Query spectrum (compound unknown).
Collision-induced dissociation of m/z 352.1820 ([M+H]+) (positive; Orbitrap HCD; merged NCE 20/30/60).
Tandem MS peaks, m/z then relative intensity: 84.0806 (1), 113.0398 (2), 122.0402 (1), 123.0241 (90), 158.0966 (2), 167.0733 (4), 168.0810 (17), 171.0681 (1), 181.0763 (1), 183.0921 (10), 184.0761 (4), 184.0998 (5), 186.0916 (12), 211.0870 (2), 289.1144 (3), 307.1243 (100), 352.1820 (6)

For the [M+H]+ case the neutral comes to 352.1820 - 1.0073 = 351.1747 Da.
Mass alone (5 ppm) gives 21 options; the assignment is C21H22FN3O, error +0.1 ppm, RDBE 12.
Fragment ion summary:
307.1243 C19H16FN2O+, loss of dimethylamine or ethylamine (C2H7N)
289.1144 C19H14FN2+, loss of C2H9NO
184.0998 C12H12N2+, loss of C9H11FNO
184.0761 C12H10NO+, loss of C9H13FN2
183.0921 C12H11N2+, loss of C9H12FNO
168.0810 C12H10N+, loss of C9H13FN2O
167.0733 C12H9N+, loss of C9H14FN2O
123.0241 C7H4FO+, loss of C14H19N3
Assign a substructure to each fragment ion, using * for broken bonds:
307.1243 *C1CCc2[nH]c3ccc(NC(=O)c4ccc(F)cc4)cc3c2C1
184.0998 *Nc1ccc2[nH]c3c(c2c1)CC(*)CC3
183.0921 *Nc1ccc2[nH]c3c(c2c1)CC(*)CC3
168.0810 *c1ccc2[nH]c3c(c2c1)CC(*)CC3
Chemical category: Carbazoles
Candidate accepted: CN(C)C1CCc2[nH]c3ccc(NC(=O)c4ccc(F)cc4)cc3c2C1, C21H22FN3O.
